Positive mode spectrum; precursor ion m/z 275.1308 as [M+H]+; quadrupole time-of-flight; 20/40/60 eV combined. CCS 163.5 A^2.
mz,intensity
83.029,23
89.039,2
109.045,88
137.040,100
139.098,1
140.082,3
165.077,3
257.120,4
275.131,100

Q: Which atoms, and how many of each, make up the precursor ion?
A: C14H16FN4O+
Q: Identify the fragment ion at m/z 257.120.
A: C14H14FN4+
Q: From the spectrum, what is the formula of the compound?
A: C14H15FN4O
Q: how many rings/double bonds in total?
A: 9
Q: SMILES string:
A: C1CCCc2nnc(NC(=O)c3ccc(C)c(F)c3)n21
